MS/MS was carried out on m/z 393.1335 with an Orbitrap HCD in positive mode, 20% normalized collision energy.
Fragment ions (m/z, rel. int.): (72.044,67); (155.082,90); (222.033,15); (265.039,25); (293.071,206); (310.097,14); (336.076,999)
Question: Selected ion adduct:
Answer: [M+H]+
Question: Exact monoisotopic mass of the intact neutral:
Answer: 392.1267
Question: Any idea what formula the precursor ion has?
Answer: C16H21N6O4S+
Question: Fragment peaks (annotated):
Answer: 336.076 C13H14N5O4S+; 293.071 C12H13N4O3S+; 155.082 C7H11N2O2+; 72.044 C3H6NO+
Question: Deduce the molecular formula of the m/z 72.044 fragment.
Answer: C3H6NO+
Question: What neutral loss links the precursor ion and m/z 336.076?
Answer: C3H7N
Question: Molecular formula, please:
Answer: C16H20N6O4S
Question: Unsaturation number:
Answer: 10
Question: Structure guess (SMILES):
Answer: C(=O)(NC(=O)NC1CC1)C(C)Sc1nnc(-c2ccco2)n1CCC(N)=O
